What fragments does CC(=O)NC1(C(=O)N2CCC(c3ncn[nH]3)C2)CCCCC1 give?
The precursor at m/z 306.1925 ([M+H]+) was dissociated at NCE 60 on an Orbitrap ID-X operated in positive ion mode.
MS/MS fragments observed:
**tall, 30-100%** 98.0961 139.0975 110.0710
**medium, 5-30%** 137.0819
**short, 0-5%** 70.0648 140.1067 100.0502
